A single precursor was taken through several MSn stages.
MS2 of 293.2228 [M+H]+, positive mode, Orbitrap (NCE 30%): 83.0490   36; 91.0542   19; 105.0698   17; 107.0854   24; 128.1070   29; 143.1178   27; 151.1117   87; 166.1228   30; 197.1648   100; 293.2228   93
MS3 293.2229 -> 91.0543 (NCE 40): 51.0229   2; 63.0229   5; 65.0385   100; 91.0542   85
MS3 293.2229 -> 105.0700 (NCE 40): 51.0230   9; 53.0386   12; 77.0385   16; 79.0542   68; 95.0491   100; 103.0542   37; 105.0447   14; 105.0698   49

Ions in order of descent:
C17H29N2O2+ -(C10H22N2O2)-> C7H7+
C17H29N2O2+ -(C9H20N2O2)-> C8H9+
Question: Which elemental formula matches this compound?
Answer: C17H28N2O2
Question: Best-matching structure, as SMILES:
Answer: CNC(=O)C1CCCC1NC1C2CCOC2C12CCCC2
